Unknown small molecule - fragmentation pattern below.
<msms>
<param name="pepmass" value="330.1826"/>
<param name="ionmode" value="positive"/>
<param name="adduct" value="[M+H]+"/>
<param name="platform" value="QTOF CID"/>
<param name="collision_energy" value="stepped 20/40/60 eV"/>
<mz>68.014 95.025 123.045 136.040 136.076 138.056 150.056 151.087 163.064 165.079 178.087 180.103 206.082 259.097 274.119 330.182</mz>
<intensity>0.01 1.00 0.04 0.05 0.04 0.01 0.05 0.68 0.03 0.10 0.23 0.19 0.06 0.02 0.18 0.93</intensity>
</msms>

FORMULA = C18H23N3O3
SMILES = COc1ccc2c(c1)N(C(=O)c1cnn(CC(C)C)c1)CC(C)O2
